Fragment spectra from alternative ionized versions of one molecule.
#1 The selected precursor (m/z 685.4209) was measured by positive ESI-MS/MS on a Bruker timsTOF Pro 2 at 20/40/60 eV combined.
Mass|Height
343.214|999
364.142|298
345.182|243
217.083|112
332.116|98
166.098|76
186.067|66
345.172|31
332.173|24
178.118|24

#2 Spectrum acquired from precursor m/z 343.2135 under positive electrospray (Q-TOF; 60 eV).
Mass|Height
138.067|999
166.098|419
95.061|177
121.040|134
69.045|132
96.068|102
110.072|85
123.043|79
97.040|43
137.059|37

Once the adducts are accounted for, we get 342.2068 from 685.4209 as [2M+H]+; 342.2062 from 343.2135 as [M+H]+.
{"formula": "C19H26N4O2", "fragments": "from the [2M+H]+ precursor, 343.214 C19H27N4O2+, 186.067 C10H8N3O+, 166.098 C8H12N3O+", "smiles": "n1(CC)nc(C)c(NC(=O)N2CCC(c3ccc(OC)cc3)C2)c1C", "name": "N-(1-ethyl-3,5-dimethyl-1H-pyrazol-4-yl)-3-(4-methoxyphenyl)pyrrolidine-1-carboxamide"}
